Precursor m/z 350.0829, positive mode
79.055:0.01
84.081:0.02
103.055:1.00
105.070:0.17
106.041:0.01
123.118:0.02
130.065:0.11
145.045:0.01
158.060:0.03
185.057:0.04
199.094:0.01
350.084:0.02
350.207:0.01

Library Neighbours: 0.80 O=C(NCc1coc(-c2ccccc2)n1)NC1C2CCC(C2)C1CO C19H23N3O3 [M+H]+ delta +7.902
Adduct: [M+Na]+
Neutral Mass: 327.0929
Candidate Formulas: C18H17NO3S (+2.3 ppm), C11H11F6N5 (+5.5 ppm), C15H21NO3S2 (-8.0 ppm); 63 CHNOPSFCl formulas within 10 ppm
Formula: C18H17NO3S
Fragments: 130.065 C9H8N+; 105.070 C8H9+; 103.055 C8H7+
Smiles: Cc1cccc(CS(=O)(=O)Cc2coc(-c3ccccc3)n2)c1
Instrument: Bruker timsTOF Pro 2
Collision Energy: 40 eV
Ccs: 180.4
